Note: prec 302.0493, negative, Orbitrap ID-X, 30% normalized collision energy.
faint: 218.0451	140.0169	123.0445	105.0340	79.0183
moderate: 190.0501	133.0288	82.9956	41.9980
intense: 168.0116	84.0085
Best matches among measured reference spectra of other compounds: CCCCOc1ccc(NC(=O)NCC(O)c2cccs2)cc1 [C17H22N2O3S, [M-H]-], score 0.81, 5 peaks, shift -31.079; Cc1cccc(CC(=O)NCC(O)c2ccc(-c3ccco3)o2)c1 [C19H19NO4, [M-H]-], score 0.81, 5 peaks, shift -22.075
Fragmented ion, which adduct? [M-H]-
Write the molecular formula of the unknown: C15H13NO4S
What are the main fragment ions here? 190.0501 C10H8NO3-; 168.0116 C7H6NO2S-; 133.0288 C8H5O2-; 84.0085 C3H2NO2-; 41.9980 CNO-
SMILES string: O=C(NCC(O)c1ccc(-c2ccco2)o1)c1cccs1
